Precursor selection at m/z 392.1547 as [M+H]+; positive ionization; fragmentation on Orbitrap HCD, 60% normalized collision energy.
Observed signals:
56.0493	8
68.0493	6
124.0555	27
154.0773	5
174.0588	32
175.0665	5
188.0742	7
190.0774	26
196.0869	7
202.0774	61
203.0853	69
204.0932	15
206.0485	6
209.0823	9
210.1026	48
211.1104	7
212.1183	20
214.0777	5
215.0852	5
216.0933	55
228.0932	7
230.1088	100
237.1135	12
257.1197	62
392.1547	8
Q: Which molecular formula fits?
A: C18H22FN5O2S
Q: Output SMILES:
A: O=S(=O)(N1CCCC1)N1CCN(c2ncnc(-c3ccccc3)c2F)CC1
